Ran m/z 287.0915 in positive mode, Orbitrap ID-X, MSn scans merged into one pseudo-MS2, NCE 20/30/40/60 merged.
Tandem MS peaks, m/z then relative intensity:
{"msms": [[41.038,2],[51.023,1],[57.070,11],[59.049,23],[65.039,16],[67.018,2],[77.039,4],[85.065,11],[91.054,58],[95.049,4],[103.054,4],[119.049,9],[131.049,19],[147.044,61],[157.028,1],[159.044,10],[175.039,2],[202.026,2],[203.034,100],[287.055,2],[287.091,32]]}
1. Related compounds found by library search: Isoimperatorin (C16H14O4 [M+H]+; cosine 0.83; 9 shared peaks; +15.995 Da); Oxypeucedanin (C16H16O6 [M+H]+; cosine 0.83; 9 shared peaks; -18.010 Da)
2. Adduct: [M+H]+
3. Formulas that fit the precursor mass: C16H14O5 (+0.3 ppm), C9H20ClN2O4P (-2.4 ppm), C11H17F3O3S (-2.9 ppm), C9H17ClF2N4S (+4.1 ppm), C11H23ClO2S2 (+5.0 ppm); 21 CHNOPSFCl formulas within 5 ppm
4. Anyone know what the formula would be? C16H14O5
5. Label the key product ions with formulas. 203.034 C11H7O4+, 65.039 C5H5+, 59.049 C3H7O+
6. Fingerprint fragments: 77.039 = phenyl, 57.070 = butyl cation
7. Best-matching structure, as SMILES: O1C(COc2c3ccoc3cc3oc(=O)ccc23)C1(C)C
8. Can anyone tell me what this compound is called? (+)-Oxypeucedanin
